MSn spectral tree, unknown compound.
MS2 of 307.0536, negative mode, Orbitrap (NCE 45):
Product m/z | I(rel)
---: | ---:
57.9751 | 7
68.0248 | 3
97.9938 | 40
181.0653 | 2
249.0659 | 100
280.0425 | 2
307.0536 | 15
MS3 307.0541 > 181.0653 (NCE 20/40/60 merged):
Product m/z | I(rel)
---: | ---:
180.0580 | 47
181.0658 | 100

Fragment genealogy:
C17H11N2O2S- -(C4H2N2OS)-> C13H9O-
Q: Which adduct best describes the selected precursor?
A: [M-H]-
Q: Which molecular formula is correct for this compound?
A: C17H12N2O2S
Q: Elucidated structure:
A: O=C(Nc1nccs1)c1ccc(C(=O)c2ccccc2)cc1
Q: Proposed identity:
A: 4-benzoyl-N-(1,3-thiazol-2-yl)benzamide
